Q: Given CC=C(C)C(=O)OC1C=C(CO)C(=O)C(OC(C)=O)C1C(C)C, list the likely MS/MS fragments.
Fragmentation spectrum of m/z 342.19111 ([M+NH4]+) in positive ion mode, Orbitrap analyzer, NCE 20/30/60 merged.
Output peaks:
{55.05411 [591]; 67.05401 [58]; 83.04894 [999]; 91.05396 [51]; 95.04897 [116]; 109.10111 [38]; 119.08561 [63]; 123.04391 [374]; 137.09600 [173]; 147.08047 [81]; 165.09116 [465]; 183.10172 [39]; 207.10188 [388]; 225.11246 [334]; 247.13313 [155]; 265.14410 [54]}
